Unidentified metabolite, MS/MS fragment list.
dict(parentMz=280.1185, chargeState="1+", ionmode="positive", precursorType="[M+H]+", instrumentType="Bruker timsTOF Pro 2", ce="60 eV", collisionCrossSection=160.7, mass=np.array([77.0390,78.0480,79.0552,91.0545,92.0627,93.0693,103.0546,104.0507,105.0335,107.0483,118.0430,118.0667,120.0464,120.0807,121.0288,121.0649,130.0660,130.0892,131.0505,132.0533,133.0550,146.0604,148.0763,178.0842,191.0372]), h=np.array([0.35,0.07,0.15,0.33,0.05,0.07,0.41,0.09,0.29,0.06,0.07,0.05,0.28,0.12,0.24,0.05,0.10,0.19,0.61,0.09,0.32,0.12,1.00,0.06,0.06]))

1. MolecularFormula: C14H17NO5
2. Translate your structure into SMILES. CCOCC(=O)N1CCOc2ccccc2C1C(=O)O
